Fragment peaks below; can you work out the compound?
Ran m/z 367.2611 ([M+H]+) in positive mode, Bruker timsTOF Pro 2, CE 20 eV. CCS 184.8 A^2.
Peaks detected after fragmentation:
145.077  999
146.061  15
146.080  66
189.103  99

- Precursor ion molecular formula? C21H31N6+
- What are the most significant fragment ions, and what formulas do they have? 145.077 C9H9N2+
- Which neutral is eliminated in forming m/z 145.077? C12H22N4
- Assigned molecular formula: C21H30N6
- Tentative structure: Cc1ccn2c(CN(C)CC3CCCN(C)C3c3cnn(C)c3)cnc2c1
